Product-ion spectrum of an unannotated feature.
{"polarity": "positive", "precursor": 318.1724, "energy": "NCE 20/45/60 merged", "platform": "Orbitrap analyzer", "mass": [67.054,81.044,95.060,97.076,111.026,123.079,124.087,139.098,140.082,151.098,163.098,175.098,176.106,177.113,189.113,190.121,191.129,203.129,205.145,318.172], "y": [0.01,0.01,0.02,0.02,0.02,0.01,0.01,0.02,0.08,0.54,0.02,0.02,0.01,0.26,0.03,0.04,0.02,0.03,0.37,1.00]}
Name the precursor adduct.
[M+H]+
Molecular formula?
C16H20FN5O
Annotated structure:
c1(OCC2CCN(c3nccc(N(C)C)n3)C2)ccc(F)cn1
